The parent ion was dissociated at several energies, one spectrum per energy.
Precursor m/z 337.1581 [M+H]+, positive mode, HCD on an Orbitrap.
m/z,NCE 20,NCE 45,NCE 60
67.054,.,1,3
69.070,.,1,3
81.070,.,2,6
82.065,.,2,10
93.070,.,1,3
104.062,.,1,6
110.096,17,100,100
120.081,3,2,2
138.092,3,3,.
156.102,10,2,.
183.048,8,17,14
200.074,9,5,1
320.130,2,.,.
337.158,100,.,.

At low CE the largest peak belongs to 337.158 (C17H25N2O3S+); by high CE, 110.096 (C7H12N+) is largest.
Q: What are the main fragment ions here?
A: 183.048 C9H11O2S+; 110.096 C7H12N+; 82.065 C5H8N+
Q: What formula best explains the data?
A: C17H24N2O3S
Q: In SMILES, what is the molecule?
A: CS(=O)(=O)c1ccccc1CCNC(=O)C12CCCC1NCC2
